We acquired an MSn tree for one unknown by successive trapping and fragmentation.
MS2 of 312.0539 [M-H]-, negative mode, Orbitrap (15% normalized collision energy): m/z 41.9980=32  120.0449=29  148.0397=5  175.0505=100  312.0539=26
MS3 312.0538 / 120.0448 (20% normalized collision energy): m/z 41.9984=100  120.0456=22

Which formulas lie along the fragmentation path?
C16H11ClN3O2-, minus C9H5ClN2O gives C7H6NO-
formula	C16H12ClN3O2
smiles	O=C(NCc1nc(-c2ccc(Cl)cc2)no1)c1ccccc1
name	N-{[3-(4-chlorophenyl)-1,2,4-oxadiazol-5-yl]methyl}benzamide
